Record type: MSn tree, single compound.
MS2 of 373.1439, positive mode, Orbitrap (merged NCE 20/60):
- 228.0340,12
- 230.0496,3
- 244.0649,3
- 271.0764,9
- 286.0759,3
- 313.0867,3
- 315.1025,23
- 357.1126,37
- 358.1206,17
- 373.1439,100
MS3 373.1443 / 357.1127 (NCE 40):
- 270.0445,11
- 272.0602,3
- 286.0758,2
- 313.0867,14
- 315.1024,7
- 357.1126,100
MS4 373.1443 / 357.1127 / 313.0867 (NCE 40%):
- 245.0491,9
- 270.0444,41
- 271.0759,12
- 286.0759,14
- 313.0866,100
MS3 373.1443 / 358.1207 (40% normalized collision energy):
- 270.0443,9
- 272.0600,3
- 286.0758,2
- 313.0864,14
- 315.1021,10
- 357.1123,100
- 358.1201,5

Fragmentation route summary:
C17H21N6O2S+, minus CH4 gives C16H17N6O2S+, minus C2H4O gives C14H13N6OS+
C17H21N6O2S+, minus CH3 gives C16H18N6O2S+
Q: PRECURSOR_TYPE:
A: [M+H]+
Q: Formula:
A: C17H20N6O2S
Q: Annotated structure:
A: CC(C)(O)c1cc2nc(-c3cnc(N)nc3)nc(N3CCOCC3)c2s1
